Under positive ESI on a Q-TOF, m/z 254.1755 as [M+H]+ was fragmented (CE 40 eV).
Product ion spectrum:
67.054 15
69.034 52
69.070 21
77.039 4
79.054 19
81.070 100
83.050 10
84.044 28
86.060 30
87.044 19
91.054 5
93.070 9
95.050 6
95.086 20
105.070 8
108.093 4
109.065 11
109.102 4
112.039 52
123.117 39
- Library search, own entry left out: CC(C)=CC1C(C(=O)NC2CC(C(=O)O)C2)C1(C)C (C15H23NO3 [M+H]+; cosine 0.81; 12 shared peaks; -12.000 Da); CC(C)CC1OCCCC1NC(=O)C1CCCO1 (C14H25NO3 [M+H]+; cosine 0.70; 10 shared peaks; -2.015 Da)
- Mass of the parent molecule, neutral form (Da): 253.1678
- Formula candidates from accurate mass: C14H23NO3 (+1.7 ppm), C9H24ClN5O (+5.1 ppm), C12H20FN5 (-8.1 ppm); 8 CHNOPSFCl formulas within 10 ppm
- Give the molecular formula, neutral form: C14H23NO3
- What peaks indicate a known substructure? 69.070 = prenyl cation
- Identify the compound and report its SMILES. CC(C)=CC1C(C(=O)NCCCC(=O)O)C1(C)C
